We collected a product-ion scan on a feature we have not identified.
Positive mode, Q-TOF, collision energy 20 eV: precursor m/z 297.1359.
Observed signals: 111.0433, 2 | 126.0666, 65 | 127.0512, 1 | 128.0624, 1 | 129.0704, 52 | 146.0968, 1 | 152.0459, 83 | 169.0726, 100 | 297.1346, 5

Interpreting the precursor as [M+H]+ gives M = 297.1359 - 1.0073, i.e. 296.1286 Da.
There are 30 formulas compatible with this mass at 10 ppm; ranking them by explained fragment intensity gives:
C13H17FN4O3 +0.5 ppm, 100%
C16H16N4O2 +4.4 ppm, 100%
C13H20N4O2S -7.0 ppm, 100%
C8H18ClFN8O +3.4 ppm, 40%
C9H13FN10O +9.6 ppm, 40%
Parsimony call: C16H16N4O2 (+4.4 ppm, RDBE 11) beats C13H17FN4O3, which covers the fragments equally but needs more heteroatom kinds.
Product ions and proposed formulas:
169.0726 C6H9N4O2+, loss of C10H8
152.0459 C6H6N3O2+, loss of C10H11N
129.0704 C10H9+, loss of C6H8N4O2
126.0666 C5H8N3O+, loss of C11H9NO
Fragment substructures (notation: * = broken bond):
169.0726 *N(*)C(=O)Nc1ccc(OC)nn1
152.0459 *C(=O)Nc1ccc(OC)nn1
129.0704 *C1CCC(*)c2ccccc21
126.0666 *Nc1ccc(OC)nn1
The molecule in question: N-(6-methoxypyridazin-3-yl)-11-azatricyclo[6.2.1.0,2,7]undeca-2,4,6-triene-11-carboxamide (C16H16N4O2), SMILES COc1ccc(NC(=O)N2C3CCC2c2ccccc23)nn1.
